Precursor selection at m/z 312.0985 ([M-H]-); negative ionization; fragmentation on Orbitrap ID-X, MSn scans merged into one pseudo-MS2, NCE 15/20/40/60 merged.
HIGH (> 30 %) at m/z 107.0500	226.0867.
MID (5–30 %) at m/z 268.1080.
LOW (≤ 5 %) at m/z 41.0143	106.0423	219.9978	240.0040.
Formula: C16H15N3O4
Neutral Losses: CO2 (carbon dioxide) to 268.1080
Smiles: NC(N)=Nc1ccc(C(=O)Oc2ccc(CC(=O)O)cc2)cc1
